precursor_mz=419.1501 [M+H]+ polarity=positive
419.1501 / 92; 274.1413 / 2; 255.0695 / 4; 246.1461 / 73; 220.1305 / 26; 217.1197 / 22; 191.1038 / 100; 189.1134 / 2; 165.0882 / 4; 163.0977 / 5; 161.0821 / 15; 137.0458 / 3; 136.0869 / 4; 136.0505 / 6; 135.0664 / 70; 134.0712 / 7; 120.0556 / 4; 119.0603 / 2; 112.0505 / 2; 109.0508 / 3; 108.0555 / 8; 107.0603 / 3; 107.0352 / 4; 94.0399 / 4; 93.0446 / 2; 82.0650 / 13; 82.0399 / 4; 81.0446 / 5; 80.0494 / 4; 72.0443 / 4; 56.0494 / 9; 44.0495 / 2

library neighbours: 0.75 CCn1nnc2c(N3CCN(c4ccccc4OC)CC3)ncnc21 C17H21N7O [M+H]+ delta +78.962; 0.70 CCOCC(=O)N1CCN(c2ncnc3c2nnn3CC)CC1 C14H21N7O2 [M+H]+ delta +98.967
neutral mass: 418.1433
candidate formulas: C18H20ClFN8O (-1.1 ppm), C21H21F3N4S (-2.6 ppm), C13H22F4N6O3S (+4.3 ppm); 96 CHNOPSFCl formulas within 5 ppm
formula: C18H20ClFN8O
fragments: 246.1461 C11H16N7+, 220.1305 C9H14N7+, 217.1197 C10H13N6+, 191.1038 C8H11N6+, 120.0556 C6H6N3+, 82.0650 C5H8N+, 81.0446 C4H5N2+, 56.0494 C3H6N+
groups: amide; tertiary amine; benzene ring; piperazine; pyrimidine; aryl fluoride; aryl chloride
smiles: CCn1nnc2c(N3CCN(CC(=O)Nc4ccc(F)c(Cl)c4)CC3)ncnc21
instrument: Orbitrap ID-X
collision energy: merged NCE 20/30/60
